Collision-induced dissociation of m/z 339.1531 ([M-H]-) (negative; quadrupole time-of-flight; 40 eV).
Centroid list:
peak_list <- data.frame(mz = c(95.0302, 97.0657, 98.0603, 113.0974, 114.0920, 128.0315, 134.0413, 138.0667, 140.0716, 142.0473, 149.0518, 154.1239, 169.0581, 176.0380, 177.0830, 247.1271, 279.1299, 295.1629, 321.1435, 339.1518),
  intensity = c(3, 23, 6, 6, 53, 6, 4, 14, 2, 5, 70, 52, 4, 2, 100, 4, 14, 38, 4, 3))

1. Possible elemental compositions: C17H22F2N2O3 (+1.6 ppm), C14H23F3N2O4 (-1.8 ppm), C12H26ClFN6S (-2.5 ppm), C16H30Cl2O3 (+9.3 ppm); 45 CHNOPSFCl formulas within 10 ppm
2. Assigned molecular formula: C17H22F2N2O3
3. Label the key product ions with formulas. 295.1629 C16H21F2N2O-, 177.0830 C10H10FN2-, 154.1239 C9H16NO-, 149.0518 C8H6FN2-, 114.0920 C6H12NO-
4. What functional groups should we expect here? carboxylic acid, amide, aniline nitrogen, benzene ring, pyrrolidine, aryl fluoride
5. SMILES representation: CC(C)(CC(=O)O)CC(=O)NC1CCN(c2ccc(F)cc2F)C1
6. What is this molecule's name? 4-{[1-(2,4-difluorophenyl)pyrrolidin-3-yl]carbamoyl}-3,3-dimethylbutanoic acid
